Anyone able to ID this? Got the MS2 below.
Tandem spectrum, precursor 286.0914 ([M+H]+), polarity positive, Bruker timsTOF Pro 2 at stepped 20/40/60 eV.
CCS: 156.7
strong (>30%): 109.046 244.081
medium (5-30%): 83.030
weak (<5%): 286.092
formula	C13H16FNO3S
smiles	CC(=O)N(Cc1ccccc1F)C1CCS(=O)(=O)C1
